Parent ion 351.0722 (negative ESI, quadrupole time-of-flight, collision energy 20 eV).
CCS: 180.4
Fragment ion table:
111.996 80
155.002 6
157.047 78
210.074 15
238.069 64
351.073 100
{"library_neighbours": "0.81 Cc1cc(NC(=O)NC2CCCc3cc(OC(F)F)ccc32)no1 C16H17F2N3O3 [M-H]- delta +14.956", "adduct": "[M-H]-", "candidate_formulas": "C17H15ClF2N2O2 (+1.3 ppm), C15H14F2N4O2S (-3.1 ppm), C16H18FN2O2PS (-4.5 ppm); 123 CHNOPSFCl formulas within 10 ppm", "formula": "C17H15ClF2N2O2", "groups": "amide, benzene ring, pyridine, aryl chloride", "name": "3-chloro-N-[6-(difluoromethoxy)-1,2,3,4-tetrahydronaphthalen-1-yl]pyridine-4-carboxamide", "smiles": "c1(Cl)cnccc1C(=O)NC1CCCc2cc(OC(F)F)ccc21"}
